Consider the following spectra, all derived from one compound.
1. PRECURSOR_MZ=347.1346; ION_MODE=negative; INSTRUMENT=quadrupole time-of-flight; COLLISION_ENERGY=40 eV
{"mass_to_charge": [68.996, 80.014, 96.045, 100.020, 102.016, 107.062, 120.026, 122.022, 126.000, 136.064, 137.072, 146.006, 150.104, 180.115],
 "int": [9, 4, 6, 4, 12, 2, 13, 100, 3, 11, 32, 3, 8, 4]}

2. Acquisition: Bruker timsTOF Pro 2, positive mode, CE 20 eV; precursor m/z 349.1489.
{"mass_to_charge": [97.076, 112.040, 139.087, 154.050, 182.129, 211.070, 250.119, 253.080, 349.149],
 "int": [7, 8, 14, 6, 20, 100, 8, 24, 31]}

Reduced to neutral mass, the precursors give 348.1419 from 347.1346 as [M-H]-, 348.1416 from 349.1489 as [M+H]+.
{"formula": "C14H19F3N4O3", "fragments": "from the [M+H]+ precursor, 253.080 C9H12F3N2O3+, 250.119 C12H16N3O3+, 211.070 C7H10F3N2O2+, 139.087 C7H11N2O+, 112.040 C5H6NO2+", "smiles": "C(NC(=O)CC(=O)N1CCOCC1c1c(C)n[nH]c1C)C(F)(F)F"}
